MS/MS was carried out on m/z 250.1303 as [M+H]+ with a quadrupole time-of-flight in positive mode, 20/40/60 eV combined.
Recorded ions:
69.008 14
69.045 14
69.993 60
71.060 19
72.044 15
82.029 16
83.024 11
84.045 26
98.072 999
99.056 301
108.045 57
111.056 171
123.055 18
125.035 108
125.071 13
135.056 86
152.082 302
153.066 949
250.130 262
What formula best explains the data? C11H15N5O2
Compound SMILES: Cc1nc(C)n(CCC(=O)Nc2cc(C)on2)n1
